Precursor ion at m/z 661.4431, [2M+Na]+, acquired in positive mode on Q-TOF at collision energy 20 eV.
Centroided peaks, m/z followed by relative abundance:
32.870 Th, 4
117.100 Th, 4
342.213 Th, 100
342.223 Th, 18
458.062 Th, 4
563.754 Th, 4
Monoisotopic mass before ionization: 319.2260
Formula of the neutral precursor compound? C18H29N3O2
Putative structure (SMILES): Cc1cc(C)cc(CCNC(=O)N(C)CCN2CCOCC2)c1
